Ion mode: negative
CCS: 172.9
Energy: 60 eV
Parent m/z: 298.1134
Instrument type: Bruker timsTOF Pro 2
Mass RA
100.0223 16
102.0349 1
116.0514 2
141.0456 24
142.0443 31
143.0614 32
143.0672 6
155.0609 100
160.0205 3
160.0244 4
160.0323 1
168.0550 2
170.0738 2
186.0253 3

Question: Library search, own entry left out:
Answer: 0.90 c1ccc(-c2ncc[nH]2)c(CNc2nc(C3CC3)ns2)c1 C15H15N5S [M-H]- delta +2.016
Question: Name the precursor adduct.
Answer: [M-H]-
Question: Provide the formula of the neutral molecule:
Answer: C15H17N5S
Question: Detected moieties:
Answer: benzene ring, imidazole
Question: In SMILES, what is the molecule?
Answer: CC(C)c1nsc(NCc2ccccc2-c2ncc[nH]2)n1
Question: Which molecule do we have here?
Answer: N-{[2-(1H-imidazol-2-yl)phenyl]methyl}-3-(propan-2-yl)-1,2,4-thiadiazol-5-amine
